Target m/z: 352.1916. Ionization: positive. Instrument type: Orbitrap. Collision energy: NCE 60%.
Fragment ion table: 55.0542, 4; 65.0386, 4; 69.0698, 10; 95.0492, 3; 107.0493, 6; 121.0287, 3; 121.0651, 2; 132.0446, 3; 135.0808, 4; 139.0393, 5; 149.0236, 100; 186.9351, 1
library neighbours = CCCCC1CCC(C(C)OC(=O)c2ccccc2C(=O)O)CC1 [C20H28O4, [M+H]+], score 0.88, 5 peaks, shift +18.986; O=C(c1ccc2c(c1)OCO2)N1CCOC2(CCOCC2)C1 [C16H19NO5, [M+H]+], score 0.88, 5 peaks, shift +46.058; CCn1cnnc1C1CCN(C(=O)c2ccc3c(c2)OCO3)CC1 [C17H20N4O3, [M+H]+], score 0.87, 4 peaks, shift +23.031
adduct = [M+H]+
neutral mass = 351.1834
formula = C22H25NO3
fragments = 149.0236 C8H5O3+, 132.0446 C8H6NO+, 107.0493 C7H7O+, 69.0698 C5H9+, 55.0542 C4H7+
groups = carboxylic acid, amide, benzene ring
smiles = CC1(C)CCC(C)(C)c2cc(NC(=O)c3ccc(C(=O)O)cc3)ccc21
name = Tamibarotene
